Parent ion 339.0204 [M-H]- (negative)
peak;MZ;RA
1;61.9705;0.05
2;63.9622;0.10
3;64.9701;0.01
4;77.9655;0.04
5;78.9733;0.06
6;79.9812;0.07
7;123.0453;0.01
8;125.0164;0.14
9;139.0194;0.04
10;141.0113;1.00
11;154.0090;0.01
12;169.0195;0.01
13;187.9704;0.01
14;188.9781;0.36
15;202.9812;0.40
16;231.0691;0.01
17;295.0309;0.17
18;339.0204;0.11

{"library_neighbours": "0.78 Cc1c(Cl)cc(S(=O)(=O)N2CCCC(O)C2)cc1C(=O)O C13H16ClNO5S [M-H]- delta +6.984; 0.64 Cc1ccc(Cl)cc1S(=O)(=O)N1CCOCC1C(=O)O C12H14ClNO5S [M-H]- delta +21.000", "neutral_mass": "340.0285", "formula": "C14H13ClN2O4S", "neutral_losses": "CO2 (carbon dioxide) to 295.0309", "smiles": "Cc1cc(S(=O)(=O)NCc2cc(Cl)ccn2)ccc1C(=O)O", "instrument": "Orbitrap ID-X, MSn scans merged into one pseudo-MS2", "collision_energy": "NCE 20/30/40/60 merged"}
